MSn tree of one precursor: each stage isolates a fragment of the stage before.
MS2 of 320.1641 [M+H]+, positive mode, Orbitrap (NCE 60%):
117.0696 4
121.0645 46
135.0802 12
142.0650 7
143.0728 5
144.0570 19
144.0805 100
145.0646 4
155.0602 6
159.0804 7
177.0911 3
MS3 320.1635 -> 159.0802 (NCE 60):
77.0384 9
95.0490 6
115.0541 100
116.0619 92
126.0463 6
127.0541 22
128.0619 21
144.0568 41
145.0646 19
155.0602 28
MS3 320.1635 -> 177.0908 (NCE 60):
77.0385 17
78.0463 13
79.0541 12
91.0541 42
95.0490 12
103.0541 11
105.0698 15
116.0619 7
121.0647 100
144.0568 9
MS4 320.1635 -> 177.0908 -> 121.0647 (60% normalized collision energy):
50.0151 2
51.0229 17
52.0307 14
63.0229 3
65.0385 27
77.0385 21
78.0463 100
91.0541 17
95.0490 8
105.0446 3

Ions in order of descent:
C21H22NO2+ -(C10H11NO)-> C11H11O+
C21H22NO2+ -(C10H9N)-> C11H13O2+ -(C3H4O)-> C8H9O+
What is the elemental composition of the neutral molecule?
C21H21NO2
Structure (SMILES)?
COc1ccc(CCCC(=O)Nc2ccc3ccccc3c2)cc1
Molecule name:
4-(4-methoxyphenyl)-N-(naphthalen-2-yl)butanamide
